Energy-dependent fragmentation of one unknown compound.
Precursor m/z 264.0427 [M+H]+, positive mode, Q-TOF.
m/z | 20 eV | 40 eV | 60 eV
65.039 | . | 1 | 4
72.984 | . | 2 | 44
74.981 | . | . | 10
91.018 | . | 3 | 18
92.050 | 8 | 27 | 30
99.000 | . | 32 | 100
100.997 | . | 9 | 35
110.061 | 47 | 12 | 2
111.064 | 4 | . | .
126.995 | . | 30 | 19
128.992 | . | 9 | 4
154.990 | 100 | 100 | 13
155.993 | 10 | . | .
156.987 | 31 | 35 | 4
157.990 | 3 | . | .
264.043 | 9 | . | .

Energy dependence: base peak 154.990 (C7H4ClO2+) at low CE -> 99.000 (C5H4Cl+) at high CE.
fragments: 154.990 C7H4ClO2+, 126.995 C6H4ClO+, 110.061 C6H8NO+, 99.000 C5H4Cl+, 92.050 C6H6N+, 91.018 C6H3O+
formula: C13H10ClNO3
smiles: O=C(OCc1ccccn1)c1ccc(O)c(Cl)c1
